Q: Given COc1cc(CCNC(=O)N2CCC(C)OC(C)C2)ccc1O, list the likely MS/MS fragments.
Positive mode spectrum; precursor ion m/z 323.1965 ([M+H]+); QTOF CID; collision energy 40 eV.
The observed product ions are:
+++ (> 30 %): 70.0659 [C4H8N+] 88.0764 [C4H10NO+] 130.1233 [C7H16NO+]
++ (5–30 %): 72.0814 [C4H10N+] 91.0547 [C7H7+] 112.1124 [C7H14N+] 151.0756 [C9H11O2+]
+ (≤ 5 %): 95.0502 [C6H7O+] 114.0553 [C5H8NO2+] 119.0497 [C8H7O+] 194.0813 [C10H12NO3+]
